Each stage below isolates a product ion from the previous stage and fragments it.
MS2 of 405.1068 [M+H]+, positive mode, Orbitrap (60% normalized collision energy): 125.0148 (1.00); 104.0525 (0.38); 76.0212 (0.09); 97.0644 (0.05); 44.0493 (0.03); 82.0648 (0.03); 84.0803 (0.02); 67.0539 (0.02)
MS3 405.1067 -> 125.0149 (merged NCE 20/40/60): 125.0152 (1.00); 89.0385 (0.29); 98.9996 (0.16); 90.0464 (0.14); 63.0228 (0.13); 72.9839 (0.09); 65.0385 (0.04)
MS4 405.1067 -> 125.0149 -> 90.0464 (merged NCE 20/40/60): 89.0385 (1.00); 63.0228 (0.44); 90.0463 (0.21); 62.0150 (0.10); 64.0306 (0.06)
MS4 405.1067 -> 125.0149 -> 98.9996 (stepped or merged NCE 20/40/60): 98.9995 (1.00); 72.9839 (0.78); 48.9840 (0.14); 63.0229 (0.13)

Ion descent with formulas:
C17H26ClN2O3S2+ -(C10H20N2O3S2)-> C7H6Cl+ -(Cl)-> C7H6+
C17H26ClN2O3S2+ -(C10H20N2O3S2)-> C7H6Cl+ -(C2H2)-> C5H4Cl+
Best-fit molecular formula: C17H25ClN2O3S2
Propose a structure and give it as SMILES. O=S(=O)(Cc1ccccc1Cl)NCC1(N2CCSCC2)CCOCC1
